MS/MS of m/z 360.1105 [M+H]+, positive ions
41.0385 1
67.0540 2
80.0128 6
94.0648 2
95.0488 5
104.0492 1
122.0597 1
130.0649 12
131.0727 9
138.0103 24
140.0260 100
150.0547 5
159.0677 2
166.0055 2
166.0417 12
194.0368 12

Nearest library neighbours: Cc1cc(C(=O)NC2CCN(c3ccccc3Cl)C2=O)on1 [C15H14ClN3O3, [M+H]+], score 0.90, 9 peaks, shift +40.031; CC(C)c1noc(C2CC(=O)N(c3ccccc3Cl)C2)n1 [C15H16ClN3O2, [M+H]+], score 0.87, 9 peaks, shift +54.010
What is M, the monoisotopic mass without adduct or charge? 359.1037
Formulas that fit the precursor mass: C16H14FN5O4 (+0.7 ppm), C10H19ClF5N3O3 (-0.8 ppm), C14H22ClF3NO2P (+1.0 ppm), C18H18ClN3O3 (-1.2 ppm), C15H19ClFN3O4 (-4.4 ppm); 46 CHNOPSFCl formulas within 5 ppm
Elemental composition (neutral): C18H18ClN3O3
Structure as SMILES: O=C(NC1CCN(c2ccccc2Cl)C1=O)c1onc2c1CCCC2
Name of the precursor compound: N-[1-(2-chlorophenyl)-2-oxopyrrolidin-3-yl]-4,5,6,7-tetrahydro-2,1-benzoxazole-3-carboxamide
Instrument: Orbitrap ID-X
Which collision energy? NCE 60%
